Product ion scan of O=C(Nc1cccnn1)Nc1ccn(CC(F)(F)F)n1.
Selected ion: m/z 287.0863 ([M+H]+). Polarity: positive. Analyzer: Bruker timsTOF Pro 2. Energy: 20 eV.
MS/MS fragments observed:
287.089 13
269.076 3 C10H8F3N6+
192.039 100 C6H5F3N3O+
172.032 4 C6H4F2N3O+
167.063 3
166.059 7 C5H7F3N3+
96.056 65 C4H6N3+
96.051 10
